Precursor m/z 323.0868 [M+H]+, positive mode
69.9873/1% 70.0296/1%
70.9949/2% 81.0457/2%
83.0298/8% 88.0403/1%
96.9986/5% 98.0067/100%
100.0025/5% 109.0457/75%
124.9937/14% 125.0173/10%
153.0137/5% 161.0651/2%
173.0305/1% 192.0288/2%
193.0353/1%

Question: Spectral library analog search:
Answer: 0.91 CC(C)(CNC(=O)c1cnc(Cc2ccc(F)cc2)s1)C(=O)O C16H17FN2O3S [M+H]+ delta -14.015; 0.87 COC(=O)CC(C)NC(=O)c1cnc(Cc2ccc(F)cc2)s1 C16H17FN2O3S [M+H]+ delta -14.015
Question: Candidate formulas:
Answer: C15H15FN2O3S (+2.4 ppm), C13H17F3N2S2 (+3.1 ppm), C8H19ClN2O9 (+5.0 ppm); 86 CHNOPSFCl formulas within 10 ppm
Question: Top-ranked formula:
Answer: C15H15FN2O3S
Question: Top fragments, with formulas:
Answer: 125.0173 C5H5N2S+; 109.0457 C7H6F+
Question: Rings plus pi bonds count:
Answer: 9
Question: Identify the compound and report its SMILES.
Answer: c1cc(F)ccc1Cc1ncc(C(=O)NCCC(=O)OC)s1
Question: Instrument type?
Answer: Bruker timsTOF Pro 2
Question: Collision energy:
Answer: 60 eV
Question: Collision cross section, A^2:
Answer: 179.0
